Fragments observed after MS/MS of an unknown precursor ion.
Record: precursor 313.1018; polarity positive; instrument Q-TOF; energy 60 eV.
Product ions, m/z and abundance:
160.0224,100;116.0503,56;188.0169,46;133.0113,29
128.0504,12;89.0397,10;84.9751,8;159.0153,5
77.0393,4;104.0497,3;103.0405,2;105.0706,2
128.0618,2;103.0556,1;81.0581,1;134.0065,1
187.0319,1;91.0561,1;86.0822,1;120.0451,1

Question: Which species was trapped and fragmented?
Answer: [M+H-NH3]+
Question: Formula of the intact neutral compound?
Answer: C17H19N3O2S
Question: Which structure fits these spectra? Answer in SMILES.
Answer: NC(=O)C1(NC(=O)c2csc(-c3ccccc3)n2)CCCCC1
Question: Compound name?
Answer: N-(1-carbamoylcyclohexyl)-2-phenyl-1,3-thiazole-4-carboxamide
